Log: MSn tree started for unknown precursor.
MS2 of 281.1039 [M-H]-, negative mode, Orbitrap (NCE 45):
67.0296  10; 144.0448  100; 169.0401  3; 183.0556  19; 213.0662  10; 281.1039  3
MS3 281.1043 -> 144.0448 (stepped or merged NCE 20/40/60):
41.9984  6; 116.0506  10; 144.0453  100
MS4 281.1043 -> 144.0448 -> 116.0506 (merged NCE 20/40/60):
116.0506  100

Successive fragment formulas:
C15H13N4O2- -(C6H7N3O)-> C9H6NO- -(CO)-> C8H6N-
formula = C15H14N4O2
smiles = O=C(NCCn1ccnc1)c1c[nH]c(=O)c2ccccc12
name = EiM08-40244
